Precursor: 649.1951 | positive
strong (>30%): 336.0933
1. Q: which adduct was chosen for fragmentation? [2M+Na]+
2. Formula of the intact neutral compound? C17H13F2N3O
3. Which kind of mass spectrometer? Bruker timsTOF Pro 2
4. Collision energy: stepped 20/40/60 eV
5. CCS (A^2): 240.6
